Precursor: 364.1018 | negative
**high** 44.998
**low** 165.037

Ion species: [M+HCOO]-
Give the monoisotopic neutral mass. 319.1042
From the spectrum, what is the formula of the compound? C17H18FNO2S
Suggested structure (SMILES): O=C(NCc1ccc(F)cc1)C1(c2cccs2)CCOCC1
Instrument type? Orbitrap ID-X
Collision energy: NCE 60
